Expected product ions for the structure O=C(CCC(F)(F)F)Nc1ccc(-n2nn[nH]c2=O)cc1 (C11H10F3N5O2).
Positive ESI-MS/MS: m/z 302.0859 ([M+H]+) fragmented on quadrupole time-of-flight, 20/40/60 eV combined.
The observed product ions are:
mz <- c(77.020, 80.050, 90.034, 92.050, 93.058, 97.026, 107.061, 108.068, 125.021, 133.040, 135.055, 150.066, 171.055, 219.057, 234.068, 239.063, 254.074, 259.069, 274.080, 302.086)
intensity <- c(24, 8, 10, 9, 13, 9, 17, 8, 11, 15, 31, 42, 29, 15, 9, 47, 20, 100, 14, 13)
